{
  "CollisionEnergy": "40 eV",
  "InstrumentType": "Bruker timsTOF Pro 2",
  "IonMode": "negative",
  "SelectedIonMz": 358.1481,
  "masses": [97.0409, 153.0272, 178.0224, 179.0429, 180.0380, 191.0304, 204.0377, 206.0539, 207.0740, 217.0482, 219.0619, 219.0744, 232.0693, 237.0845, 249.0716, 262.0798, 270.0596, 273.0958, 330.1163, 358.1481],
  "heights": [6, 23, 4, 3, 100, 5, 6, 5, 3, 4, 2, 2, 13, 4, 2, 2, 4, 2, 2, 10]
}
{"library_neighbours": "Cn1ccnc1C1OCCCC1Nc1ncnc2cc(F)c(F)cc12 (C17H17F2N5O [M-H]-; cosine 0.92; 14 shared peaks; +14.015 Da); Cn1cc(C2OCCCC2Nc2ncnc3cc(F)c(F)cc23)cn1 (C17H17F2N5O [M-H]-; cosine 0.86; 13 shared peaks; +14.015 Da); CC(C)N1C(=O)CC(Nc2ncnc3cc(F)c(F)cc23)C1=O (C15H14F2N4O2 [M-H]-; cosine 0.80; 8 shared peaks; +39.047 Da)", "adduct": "[M-H]-", "candidate_formulas": "C18H19F2N5O (-1.1 ppm), C14H31Cl2N3OS (-3.1 ppm), C20H22FNO4 (+5.8 ppm), C17H24ClF2N3O (-6.2 ppm), C16H21N7OS (+7.1 ppm); 63 CHNOPSFCl formulas within 10 ppm", "formula": "C18H19F2N5O", "groups": "benzene ring; imidazole; pyrimidine; aryl fluoride", "smiles": "CCn1ccnc1C1OCCCC1Nc1ncnc2cc(F)c(F)cc12"}
